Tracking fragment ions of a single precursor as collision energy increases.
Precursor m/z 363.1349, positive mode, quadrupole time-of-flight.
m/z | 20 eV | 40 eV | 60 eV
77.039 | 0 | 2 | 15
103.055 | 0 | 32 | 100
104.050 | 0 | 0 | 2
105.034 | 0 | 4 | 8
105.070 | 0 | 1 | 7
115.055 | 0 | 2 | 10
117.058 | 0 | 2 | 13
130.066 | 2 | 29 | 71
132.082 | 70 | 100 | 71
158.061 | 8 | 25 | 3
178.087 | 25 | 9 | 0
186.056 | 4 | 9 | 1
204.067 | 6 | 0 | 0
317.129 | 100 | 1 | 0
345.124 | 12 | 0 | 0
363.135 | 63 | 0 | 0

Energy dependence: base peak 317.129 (C20H17N2O2+) at low CE -> 103.055 (C8H7+) at high CE.
{"adduct": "[M+H]+", "fragments": "345.124 C21H17N2O3+; 317.129 C20H17N2O2+; 178.087 C10H12NO2+; 158.061 C10H8NO+; 132.082 C9H10N+; 130.066 C9H8N+; 117.058 C8H7N+; 115.055 C9H7+", "formula": "C21H18N2O4", "smiles": "O=C(O)C1Cc2ccccc2CN1C(=O)Cc1coc(-c2ccccc2)n1"}
